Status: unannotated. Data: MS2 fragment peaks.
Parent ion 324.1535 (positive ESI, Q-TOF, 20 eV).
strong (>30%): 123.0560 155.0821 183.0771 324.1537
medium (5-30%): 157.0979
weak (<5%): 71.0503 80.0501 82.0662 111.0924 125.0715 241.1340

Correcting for [M+H]+, the parent compound comes out at 324.1535 - 1.0073 = 323.1462 Da.
Q: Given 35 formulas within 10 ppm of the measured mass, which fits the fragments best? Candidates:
C13H20F3N3O3 +1.7 ppm, 100%
C9H22N7O4P -2.7 ppm, 100%
C16H19F2N3O2 +5.2 ppm, 100%
Fragment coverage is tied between C13H20F3N3O3 and C9H22N7O4P; the assignment is C13H20F3N3O3 (+1.7 ppm, RDBE 4).
MS2 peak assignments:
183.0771 C8H11N2O3+, loss of C5H10F3N
157.0979 C7H13N2O2+, loss of C6H8F3NO
155.0821 C7H11N2O2+, loss of C6H10F3NO
Structural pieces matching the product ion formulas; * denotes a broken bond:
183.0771 *C(=O)N1CCC2OCC(=O)NC2C1
157.0979 *N1CCC2OCC(=O)NC2C1
155.0821 *N1CCC2OCC(=O)NC2C1
All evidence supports C13H20F3N3O3 with the connectivity CC(C)C(NC(=O)N1CCC2OCC(=O)NC2C1)C(F)(F)F.
